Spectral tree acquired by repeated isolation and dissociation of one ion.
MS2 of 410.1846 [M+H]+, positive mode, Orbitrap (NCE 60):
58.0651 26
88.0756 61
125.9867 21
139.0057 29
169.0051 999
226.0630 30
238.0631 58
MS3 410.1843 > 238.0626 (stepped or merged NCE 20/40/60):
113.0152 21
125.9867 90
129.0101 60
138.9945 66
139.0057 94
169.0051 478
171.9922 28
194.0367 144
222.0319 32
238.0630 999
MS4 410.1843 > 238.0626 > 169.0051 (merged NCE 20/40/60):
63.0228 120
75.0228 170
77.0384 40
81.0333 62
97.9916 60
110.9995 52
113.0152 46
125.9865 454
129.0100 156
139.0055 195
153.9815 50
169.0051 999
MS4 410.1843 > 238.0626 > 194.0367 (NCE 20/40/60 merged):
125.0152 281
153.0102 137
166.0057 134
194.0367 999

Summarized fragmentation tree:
C20H29ClN3O4+ -(C8H16N2O2)-> C12H13ClNO2+ -(C4H7N)-> C8H6ClO2+
C20H29ClN3O4+ -(C8H16N2O2)-> C12H13ClNO2+ -(C2H4O)-> C10H9ClNO+
Question: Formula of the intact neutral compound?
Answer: C20H28ClN3O4
Question: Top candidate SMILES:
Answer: COCCN1CCC(N2CCCN(C(=O)c3cc(Cl)ccc3OC)CC2)C1=O
Question: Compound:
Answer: 3-[4-(5-CHLORO-2-METHOXYBENZOYL)-1,4-DIAZEPAN-1-YL]-1-(2-METHOXYETHYL)PYRROLIDIN-2-ONE
